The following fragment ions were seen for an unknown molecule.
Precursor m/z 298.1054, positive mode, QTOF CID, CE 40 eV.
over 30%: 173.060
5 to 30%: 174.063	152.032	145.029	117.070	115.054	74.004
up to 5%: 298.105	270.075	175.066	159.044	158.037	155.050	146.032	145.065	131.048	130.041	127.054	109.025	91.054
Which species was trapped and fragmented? [M+H]+. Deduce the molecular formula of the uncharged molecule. C15H14F3NO2. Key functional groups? amide; benzene ring; furan; trifluoromethyl. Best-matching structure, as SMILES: C1C(C(F)(F)F)CN1C(=O)c1coc2ccc(CC)cc12.
